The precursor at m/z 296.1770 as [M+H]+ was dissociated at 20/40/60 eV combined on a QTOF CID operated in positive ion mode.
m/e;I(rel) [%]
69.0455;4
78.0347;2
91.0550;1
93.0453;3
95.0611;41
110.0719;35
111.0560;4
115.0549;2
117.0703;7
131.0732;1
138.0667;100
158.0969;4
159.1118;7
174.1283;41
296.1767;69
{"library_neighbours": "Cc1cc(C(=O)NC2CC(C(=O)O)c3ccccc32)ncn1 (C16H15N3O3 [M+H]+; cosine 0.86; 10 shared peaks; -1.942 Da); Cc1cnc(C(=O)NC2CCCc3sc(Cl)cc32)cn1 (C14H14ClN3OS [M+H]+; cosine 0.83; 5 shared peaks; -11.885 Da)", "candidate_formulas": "C16H26NO2P (-1.3 ppm), C8H22FN9S (-1.9 ppm), C18H21N3O (+4.3 ppm), C14H27ClFNO2 (-5.8 ppm), C15H25N3OS (-7.1 ppm); 14 CHNOPSFCl formulas within 10 ppm", "formula": "C18H21N3O", "fragments": "174.1283 C12H16N+, 138.0667 C6H8N3O+, 117.0703 C9H9+, 110.0719 C5H8N3+, 95.0611 C5H7N2+", "groups": "amide, benzene ring, pyrimidine", "smiles": "Cc1nccc(C(=O)NC2CCc3ccc(C(C)C)cc32)n1"}
